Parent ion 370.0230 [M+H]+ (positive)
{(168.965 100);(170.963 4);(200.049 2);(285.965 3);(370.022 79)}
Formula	C14H16BrN3O2S
Fragments	285.965 C9H9BrN3OS+, 168.965 C7H6Br+
Smiles	O=c1[nH]nc(SCc2ccc(Br)cc2)n1CC1CCCO1
Instrument	Bruker timsTOF Pro 2
Collision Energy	20 eV
Ccs	168.5
